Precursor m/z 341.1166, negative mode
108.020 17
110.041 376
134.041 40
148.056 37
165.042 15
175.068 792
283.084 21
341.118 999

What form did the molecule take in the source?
[M-H]-
How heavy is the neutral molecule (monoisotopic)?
342.1241
Which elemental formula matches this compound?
C16H15FN6O2
Fragmentation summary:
175.068 C10H8FN2-
Annotation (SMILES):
Cc1cc(C(=O)Nc2cnn(CC(N)=O)c2)nn1-c1ccc(F)cc1
Instrument:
Bruker timsTOF Pro 2
CE:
stepped 20/40/60 eV
Collision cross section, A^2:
192.0
